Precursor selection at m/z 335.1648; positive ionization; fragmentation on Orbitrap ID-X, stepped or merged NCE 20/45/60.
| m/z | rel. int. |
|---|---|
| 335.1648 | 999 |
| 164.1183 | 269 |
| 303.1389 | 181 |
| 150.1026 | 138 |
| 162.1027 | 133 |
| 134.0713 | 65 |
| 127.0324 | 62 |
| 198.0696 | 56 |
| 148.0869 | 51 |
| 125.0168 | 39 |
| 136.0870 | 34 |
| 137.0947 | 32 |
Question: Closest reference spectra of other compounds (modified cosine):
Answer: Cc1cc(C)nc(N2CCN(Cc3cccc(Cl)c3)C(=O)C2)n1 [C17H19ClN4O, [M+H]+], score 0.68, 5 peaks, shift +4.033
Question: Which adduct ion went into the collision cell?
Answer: [M+H]+
Question: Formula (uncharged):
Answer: C15H22N6OS
Question: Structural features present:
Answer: methoxy, piperazine, pyrimidine
Question: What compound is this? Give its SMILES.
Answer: CCc1c(C)ncnc1N1CCN(c2nc(COC)ns2)CC1
Question: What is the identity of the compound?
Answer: 5-ethyl-4-{4-[3-(methoxymethyl)-1,2,4-thiadiazol-5-yl]piperazin-1-yl}-6-methylpyrimidine
